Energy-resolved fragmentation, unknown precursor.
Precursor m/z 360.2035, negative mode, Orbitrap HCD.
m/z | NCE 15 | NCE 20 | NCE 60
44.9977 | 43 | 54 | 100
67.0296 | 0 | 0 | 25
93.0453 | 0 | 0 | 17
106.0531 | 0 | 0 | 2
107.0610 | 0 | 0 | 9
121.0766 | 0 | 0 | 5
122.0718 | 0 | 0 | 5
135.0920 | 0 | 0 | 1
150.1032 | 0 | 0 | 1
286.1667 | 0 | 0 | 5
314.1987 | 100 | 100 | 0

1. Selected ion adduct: [M+HCOO]-
2. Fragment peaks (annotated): 314.1987 C17H24N5O-, 93.0453 C5H5N2-, 67.0296 C3H3N2-
3. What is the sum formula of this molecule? C17H25N5O
4. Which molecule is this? rac-(1R,2R)-2-{[(5-cyclobutyl-1H-pyrazol-3-yl)methyl]amino}-4-[(1H-pyrazol-1-yl)methyl]cyclopentan-1-ol
5. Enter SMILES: OC1CC(Cn2cccn2)CC1NCc1cc(C2CCC2)[nH]n1
